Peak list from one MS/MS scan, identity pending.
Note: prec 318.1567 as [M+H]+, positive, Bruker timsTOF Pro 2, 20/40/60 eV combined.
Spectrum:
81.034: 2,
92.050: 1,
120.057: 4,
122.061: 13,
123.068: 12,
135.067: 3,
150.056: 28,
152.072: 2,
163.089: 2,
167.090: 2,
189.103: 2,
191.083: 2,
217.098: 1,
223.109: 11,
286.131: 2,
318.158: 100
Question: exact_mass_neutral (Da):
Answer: 317.1488
Question: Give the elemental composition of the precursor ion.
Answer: C15H20N5O3+
Question: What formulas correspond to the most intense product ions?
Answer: 223.109 C11H15N2O3+; 150.056 C8H8NO2+; 123.068 C5H7N4+; 122.061 C7H8NO+; 120.057 C6H6N3+
Question: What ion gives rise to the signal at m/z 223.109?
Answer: C11H15N2O3+
Question: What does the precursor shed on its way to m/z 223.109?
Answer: C4H5N3
Question: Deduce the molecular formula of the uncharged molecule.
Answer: C15H19N5O3
Question: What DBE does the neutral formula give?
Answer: 9
Question: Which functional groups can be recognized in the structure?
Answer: amide, methoxy, pyridine, pyrrolidine
Question: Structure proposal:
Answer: COc1cc(C(=O)N2CC(OC)CC2c2ncn[nH]2)cc(C)n1
